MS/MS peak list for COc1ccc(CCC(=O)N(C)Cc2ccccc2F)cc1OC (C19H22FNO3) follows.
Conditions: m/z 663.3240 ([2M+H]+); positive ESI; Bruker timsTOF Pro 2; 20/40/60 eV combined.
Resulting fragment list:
tall [> 30 %]: 140.087 [C8H11FN+] 151.075 [C9H11O2+] 332.166 [C19H23FNO3+]
medium [5–30 %]: 109.044 [C7H6F+]
CCS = 257.2
